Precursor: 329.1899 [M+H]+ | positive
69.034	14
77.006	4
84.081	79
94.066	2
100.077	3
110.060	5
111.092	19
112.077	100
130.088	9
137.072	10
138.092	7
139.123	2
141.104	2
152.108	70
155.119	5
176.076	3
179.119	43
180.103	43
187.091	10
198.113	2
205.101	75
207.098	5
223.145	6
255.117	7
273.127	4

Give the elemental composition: C16H28N2O3S. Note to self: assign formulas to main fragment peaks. 187.091 C8H15N2OS+; 180.103 C10H14NO2+; 179.119 C10H15N2O+; 152.108 C9H14NO+; 112.077 C6H10NO+; 111.092 C6H11N2+; 84.081 C5H10N+; 69.034 C4H5O+. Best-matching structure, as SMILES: CC(C)(C)S(=O)CCNC(=O)C1CCCN(C(=O)C2CC2)C1. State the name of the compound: 1-cyclopropanecarbonyl-N-[2-(2-methylpropane-2-sulfinyl)ethyl]piperidine-3-carboxamide. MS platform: Bruker timsTOF Pro 2. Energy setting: 40 eV. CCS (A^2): 173.1.
